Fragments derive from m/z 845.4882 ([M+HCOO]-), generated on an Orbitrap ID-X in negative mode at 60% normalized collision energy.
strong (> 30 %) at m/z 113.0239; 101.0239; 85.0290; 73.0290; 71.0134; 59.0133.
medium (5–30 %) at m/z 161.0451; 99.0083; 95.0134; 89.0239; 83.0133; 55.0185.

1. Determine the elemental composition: C42H72O14
2. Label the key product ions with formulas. 113.0239 C5H5O3-, 101.0239 C4H5O3-, 89.0239 C3H5O3-, 85.0290 C4H5O2-, 83.0133 C4H3O2-, 73.0290 C3H5O2-, 71.0134 C3H3O2-, 59.0133 C2H3O2-
3. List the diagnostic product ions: 113.0239 = hexuronic-acid or hexose ring fragment; 59.0133 = acetate or sugar cross-ring ion
4. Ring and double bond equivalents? 7
5. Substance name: Mogroside II-A2
6. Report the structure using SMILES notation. CC(CCC(O)C(C)(C)O)C1CCC2(C)C3CC=C4C(CCC(OC5OC(COC6OC(CO)C(O)C(O)C6O)C(O)C(O)C5O)C4(C)C)C3(C)C(O)CC12C
